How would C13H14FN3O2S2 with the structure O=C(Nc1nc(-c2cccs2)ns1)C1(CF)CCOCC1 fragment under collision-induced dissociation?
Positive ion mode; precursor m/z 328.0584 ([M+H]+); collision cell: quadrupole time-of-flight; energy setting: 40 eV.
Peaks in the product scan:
peakList = [
    (328.059, 24),
    (209.980, 23),
    (196.000, 90),
    (184.000, 100),
    (141.979, 86),
    (117.072, 99),
    (79.055, 22),
    (69.071, 39)
]
